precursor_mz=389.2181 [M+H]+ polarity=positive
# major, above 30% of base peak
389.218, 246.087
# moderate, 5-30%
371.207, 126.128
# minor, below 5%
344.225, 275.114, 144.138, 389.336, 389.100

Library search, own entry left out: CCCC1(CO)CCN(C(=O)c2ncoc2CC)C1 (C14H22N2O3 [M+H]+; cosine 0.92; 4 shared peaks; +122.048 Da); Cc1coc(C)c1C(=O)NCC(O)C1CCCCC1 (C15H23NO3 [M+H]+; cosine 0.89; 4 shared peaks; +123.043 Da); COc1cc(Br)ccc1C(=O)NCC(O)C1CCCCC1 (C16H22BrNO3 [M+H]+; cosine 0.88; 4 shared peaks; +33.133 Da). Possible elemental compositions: C20H28N4O4 (-0.6 ppm), C12H30ClFN8O3 (-1.3 ppm), C17H29FN4O5 (-3.5 ppm); 36 CHNOPSFCl formulas within 5 ppm. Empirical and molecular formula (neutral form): C20H28N4O4. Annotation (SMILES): O=C(NCC1(O)CCCCCC1)Nc1ccc2nc(N3CCOCC3)oc2c1. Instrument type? Orbitrap ID-X. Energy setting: NCE 20.
